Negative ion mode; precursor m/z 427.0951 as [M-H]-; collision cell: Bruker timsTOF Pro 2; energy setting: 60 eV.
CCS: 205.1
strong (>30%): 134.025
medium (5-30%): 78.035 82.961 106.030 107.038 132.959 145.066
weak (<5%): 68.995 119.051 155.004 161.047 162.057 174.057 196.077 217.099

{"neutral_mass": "428.1018", "formula": "C19H19F3N2O4S", "fragments": "134.025 C7H4NO2-; 132.959 CF3O2S-; 107.038 C6H5NO-; 106.030 C6H4NO-; 78.035 C5H4N-", "smiles": "O=C(Nc1ccc(O)cc1)C1CCN(c2ccccc2S(=O)(=O)C(F)(F)F)CC1"}
